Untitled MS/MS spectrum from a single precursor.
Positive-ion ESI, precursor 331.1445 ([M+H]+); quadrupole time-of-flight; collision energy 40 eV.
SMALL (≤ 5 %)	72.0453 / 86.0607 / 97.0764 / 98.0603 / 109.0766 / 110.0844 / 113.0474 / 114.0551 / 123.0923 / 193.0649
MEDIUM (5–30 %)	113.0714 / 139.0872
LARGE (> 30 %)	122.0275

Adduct [M+H]+ -> M = 331.1445 - 1.0073 = 330.1372 Da
formula_candidates=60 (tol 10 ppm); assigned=C13H22N4O4S; error=+3.2 ppm; rdbe=5
The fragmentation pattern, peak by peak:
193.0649 C6H13N2O3S+, loss of C7H10N2O
139.0872 C7H11N2O+, loss of C6H12N2O3S
122.0275 C3H8NO2S+, loss of C10H15N3O2
113.0714 C5H9N2O+, loss of C8H14N2O3S
97.0764 C5H9N2+, loss of C8H14N2O4S
72.0453 C3H6NO+, loss of C10H17N3O3S
With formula C13H22N4O4S, the structure that explains the spectrum is Cc1n[nH]c(C)c1C1COCCN1C(=O)CN(C)S(C)(=O)=O.
